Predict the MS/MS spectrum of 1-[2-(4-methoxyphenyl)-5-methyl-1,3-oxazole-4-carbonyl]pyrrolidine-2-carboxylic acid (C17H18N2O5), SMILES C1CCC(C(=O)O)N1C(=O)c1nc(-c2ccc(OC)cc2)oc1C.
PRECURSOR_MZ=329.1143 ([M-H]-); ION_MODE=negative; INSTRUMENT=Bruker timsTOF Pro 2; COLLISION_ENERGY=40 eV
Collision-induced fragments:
strong (>30%): 118.0302 120.0214 146.0378 173.0486 200.0356 201.0433 269.0924 270.1010
CCS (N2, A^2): 187.0
